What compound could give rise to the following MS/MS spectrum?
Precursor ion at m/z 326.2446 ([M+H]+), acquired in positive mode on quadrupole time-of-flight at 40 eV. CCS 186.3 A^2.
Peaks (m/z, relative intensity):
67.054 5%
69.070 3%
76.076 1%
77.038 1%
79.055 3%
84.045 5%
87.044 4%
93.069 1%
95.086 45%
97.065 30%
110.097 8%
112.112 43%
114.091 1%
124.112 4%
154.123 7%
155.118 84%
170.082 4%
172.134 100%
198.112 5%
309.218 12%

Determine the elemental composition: C17H31N3O3. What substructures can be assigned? primary amine; urea; morpholine. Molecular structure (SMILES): CC1CN(C(=O)NC2CCCCC2CN)CC2(CCOCC2)O1.
